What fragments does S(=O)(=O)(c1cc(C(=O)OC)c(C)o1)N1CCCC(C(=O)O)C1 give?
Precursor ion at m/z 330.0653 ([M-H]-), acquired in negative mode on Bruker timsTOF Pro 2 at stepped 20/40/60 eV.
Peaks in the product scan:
94.030 = 3.3 "C5H4NO-" | 139.040 = 12.1 "C7H7O3-" | 143.060 = 3.1 | 153.045 = 12.7 | 206.053 = 3.4 "C7H12NO4S-" | 286.074 = 100.0 | 330.062 = 16.7
CCS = 178.4
